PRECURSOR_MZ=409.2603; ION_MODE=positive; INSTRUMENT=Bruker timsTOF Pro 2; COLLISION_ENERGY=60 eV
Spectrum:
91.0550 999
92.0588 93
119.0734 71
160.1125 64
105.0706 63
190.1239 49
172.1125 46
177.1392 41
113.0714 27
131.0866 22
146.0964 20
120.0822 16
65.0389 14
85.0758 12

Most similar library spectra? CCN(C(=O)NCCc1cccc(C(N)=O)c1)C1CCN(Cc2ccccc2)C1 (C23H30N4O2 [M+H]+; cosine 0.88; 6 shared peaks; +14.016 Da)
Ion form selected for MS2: [M+H]+
Proposed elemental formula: C24H32N4O2
Q: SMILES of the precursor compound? O=C(NCc1ccc(CN2CCC(O)C2)cc1)NC1CCN(Cc2ccccc2)C1
